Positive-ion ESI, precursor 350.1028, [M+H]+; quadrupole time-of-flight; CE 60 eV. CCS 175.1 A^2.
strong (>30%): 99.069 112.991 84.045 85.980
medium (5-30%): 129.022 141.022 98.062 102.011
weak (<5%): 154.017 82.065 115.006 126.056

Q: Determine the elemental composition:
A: C15H16ClN5O3
Q: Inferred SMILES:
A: CC1OCCN(C(=O)c2ncncc2Cl)C1c1nc(C2CC2)no1
